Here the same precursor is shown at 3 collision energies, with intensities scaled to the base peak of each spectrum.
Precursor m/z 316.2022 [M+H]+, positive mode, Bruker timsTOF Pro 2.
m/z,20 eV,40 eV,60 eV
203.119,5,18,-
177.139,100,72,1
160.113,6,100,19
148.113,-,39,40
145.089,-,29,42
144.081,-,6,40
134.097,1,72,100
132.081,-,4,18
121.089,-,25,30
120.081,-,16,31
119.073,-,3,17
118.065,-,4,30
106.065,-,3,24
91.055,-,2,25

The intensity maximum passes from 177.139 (C11H17N2+) at low energy to 134.097 (C9H12N+) at high energy.
1. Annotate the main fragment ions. 203.119 C12H15N2O+, 177.139 C11H17N2+, 160.113 C11H14N+, 148.113 C10H14N+, 145.089 C10H11N+, 144.081 C10H10N+, 134.097 C9H12N+, 132.081 C9H10N+
2. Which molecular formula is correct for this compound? C18H25N3O2
3. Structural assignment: CC1CN(C)c2ccccc2CN1C(=O)NC1CC2CCC1O2
